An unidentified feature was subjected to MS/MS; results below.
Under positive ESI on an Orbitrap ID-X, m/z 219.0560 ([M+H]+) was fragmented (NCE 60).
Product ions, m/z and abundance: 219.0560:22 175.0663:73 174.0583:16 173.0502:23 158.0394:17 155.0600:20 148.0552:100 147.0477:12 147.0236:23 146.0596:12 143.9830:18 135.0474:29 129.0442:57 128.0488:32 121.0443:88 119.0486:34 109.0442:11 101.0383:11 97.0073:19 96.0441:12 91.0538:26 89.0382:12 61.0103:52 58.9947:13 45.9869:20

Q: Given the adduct [M+H]+, what is the neutral mass? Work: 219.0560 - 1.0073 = 218.0487 Da.
Note: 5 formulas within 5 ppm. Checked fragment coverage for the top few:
C11H7FN2O2 -2.0 ppm, 86%
C14H6N2O +3.3 ppm, 30%
C12H11O2P -4.3 ppm, 29%
The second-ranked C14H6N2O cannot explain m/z 175.0663, whereas C11H7FN2O2 assigns it as C10H8FN2+.
Selected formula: C11H7FN2O2 (error -2.0 ppm, RDBE 9).
Annotated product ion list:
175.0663 C10H8FN2+, loss of carbon dioxide (CO2)
174.0583 C10H7FN2+, loss of CHO2
173.0502 C10H6FN2+, loss of formic acid (or H2O + CO) (CH2O2)
158.0394 C10H5FN+, loss of CH3NO2
155.0600 C10H7N2+, loss of CHFO2
109.0442 C7H6F+, loss of C4H2N2O2; fluorobenzyl
The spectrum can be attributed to 2-fluoro-4-(pyrimidin-5-yl)benzoic acid, C11H7FN2O2, O=C(O)c1ccc(-c2cncnc2)cc1F.
